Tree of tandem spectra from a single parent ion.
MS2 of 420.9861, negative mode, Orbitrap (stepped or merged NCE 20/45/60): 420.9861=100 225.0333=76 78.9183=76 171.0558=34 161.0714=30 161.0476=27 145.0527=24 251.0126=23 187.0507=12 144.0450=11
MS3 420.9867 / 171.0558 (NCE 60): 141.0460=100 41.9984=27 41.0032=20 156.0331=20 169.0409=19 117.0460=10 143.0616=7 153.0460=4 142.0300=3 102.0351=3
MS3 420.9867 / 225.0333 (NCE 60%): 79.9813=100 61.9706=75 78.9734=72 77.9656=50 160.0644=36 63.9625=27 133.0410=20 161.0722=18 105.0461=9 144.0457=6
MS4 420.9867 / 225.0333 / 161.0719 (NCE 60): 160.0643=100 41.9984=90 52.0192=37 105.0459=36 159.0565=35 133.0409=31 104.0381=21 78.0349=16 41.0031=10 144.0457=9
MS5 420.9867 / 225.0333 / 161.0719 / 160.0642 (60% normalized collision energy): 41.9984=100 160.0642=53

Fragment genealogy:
C17H14BrN2O4S-, minus C8H5BrO gives C9H9N2O3S-
1. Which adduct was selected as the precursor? [M-H]-
2. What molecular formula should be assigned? C17H15BrN2O4S
3. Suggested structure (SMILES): c1(S(=O)(=O)NC(=O)Cc2ccc(Br)cc2)ccc2c(c1)CCC(=O)N2
